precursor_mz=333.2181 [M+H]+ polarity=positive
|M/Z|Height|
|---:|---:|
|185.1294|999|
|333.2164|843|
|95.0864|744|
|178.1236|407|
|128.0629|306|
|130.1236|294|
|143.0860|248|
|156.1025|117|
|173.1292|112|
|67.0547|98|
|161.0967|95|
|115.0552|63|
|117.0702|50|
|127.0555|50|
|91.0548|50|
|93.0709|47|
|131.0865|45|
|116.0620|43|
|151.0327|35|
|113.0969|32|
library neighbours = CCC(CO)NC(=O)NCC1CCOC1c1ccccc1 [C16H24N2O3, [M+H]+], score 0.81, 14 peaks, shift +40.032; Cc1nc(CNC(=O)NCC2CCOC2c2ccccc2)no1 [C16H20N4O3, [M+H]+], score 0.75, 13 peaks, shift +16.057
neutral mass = 332.2100
formula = C19H28N2O3
smiles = O=C(NCC1CCOC1c1ccccc1)NC1CCCCC1CO
instrument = Bruker timsTOF Pro 2
collision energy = stepped 20/40/60 eV
ccs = 183.7
